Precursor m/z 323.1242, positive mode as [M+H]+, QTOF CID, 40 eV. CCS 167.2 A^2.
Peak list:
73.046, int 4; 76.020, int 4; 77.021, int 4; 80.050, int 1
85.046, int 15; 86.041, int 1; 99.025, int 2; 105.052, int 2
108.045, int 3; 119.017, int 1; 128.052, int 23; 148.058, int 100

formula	C13H20F2N2O3S
precursor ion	C13H21F2N2O3S+
smiles	C1CN(C(=O)N(C2CC2)C2CCS(=O)(=O)C2)CCC1(F)F
